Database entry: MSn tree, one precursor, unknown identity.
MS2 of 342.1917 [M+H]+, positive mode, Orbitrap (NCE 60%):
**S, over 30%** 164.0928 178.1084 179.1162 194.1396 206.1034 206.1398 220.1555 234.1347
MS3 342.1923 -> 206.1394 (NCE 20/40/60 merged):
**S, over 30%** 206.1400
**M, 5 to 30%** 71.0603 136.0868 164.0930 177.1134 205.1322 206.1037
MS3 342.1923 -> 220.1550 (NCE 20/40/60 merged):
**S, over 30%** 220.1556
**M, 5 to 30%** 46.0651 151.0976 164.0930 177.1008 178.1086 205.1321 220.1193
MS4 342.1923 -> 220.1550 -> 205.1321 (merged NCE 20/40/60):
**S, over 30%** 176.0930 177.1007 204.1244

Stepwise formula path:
C18H24N5O2+ -(C8H8O2)-> C10H16N5+
C18H24N5O2+ -(C7H6O2)-> C11H18N5+ -(CH3)-> C10H15N5+
Top-ranked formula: C18H23N5O2. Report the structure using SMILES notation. CN(C)c1nc(N2CCCC2)ncc1NC(=O)COc1ccccc1.
